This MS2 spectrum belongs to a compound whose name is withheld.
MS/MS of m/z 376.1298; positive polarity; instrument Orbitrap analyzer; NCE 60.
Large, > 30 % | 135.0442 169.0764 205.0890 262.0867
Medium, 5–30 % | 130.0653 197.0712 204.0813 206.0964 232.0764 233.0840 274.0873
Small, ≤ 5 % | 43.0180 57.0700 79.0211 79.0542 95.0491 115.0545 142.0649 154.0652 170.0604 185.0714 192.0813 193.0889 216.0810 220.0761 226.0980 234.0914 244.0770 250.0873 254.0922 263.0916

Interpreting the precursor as [M+H]+ gives M = 376.1298 - 1.0073, i.e. 375.1225 Da.
Searched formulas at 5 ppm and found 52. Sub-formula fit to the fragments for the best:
C12H19FN7O4P +1.4 ppm, 95%
C21H17N3O4 +1.6 ppm, 97%
C11H15F2N9O4 +2.7 ppm, 99%
C11H18FN9O3S -3.2 ppm, 84%
Tie-break: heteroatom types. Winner C21H17N3O4 (+1.6 ppm, RDBE 15); runner-up C11H15F2N9O4 needs more element kinds.
Subformula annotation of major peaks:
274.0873 C18H12NO2+, loss of C3H6N2O2
262.0867 C17H12NO2+, loss of C4H6N2O2
233.0840 C16H11NO+, loss of C5H7N2O3
232.0764 C16H10NO+, loss of C5H8N2O3
205.0890 C15H11N+, loss of C6H7N2O4
204.0813 C15H10N+, loss of C6H8N2O4
197.0712 C12H9N2O+, loss of C9H9NO3
169.0764 C11H9N2+, loss of C10H9NO4
135.0442 C8H7O2+, loss of C13H11N3O2
Interpreted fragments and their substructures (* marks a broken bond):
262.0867 *Cc1c(C(*)c2ccc3c(c2)OCO3)[nH]c2ccccc12
135.0442 *C(*)c1ccc2c(c1)OCO2
Verdict: Nortadalafil, formula C21H17N3O4, SMILES O=C1NCC(=O)N2C1Cc1c([nH]c3ccccc13)C2c1ccc2c(c1)OCO2.
Superclass/class: Indoles and derivatives / Pyridoindoles
